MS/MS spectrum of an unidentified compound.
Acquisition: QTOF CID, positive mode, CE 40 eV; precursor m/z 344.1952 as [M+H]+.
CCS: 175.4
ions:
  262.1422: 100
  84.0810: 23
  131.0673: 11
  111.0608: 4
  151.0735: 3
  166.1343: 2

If [M+H]+ is correct, the neutral compound is 344.1952 - 1.0073 = 343.1879 Da.
Exam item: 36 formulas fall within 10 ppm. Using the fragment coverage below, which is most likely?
C12H22FN9O2 -0.4 ppm, 100%
C17H24F3N3O +2.3 ppm, 100%
C10H21F4N9 +6.8 ppm, 100%
Fragment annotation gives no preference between C17H24F3N3O and C10H21F4N9; C17H24F3N3O is the formula (+2.3 ppm, RDBE 6).
Fragment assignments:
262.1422 C13H19F3NO+, loss of C4H6N2
151.0735 C7H10F3+, loss of C10H15N3O
131.0673 C7H9F2+, loss of C10H16FN3O
111.0608 C7H8F+, loss of C10H17F2N3O
84.0810 C5H10N+, loss of C12H15F3N2O
Structure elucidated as Cc1cnn(CC2CCCN2C(=O)C2CCCCC2C(F)(F)F)c1; its formula is C17H24F3N3O.
